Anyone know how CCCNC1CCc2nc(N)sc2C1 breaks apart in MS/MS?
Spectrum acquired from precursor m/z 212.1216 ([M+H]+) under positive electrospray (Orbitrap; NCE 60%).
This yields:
"M/Z","Height","annotation"
"153.0480","55","C7H9N2S+"
"126.0370","60","C6H8NS+"
"111.0260","100",""
"99.0260","30",""
"95.0489","39",""
"94.0649","46",""
"82.0648","16","C5H8N+"
"67.0539","71","C5H7+"
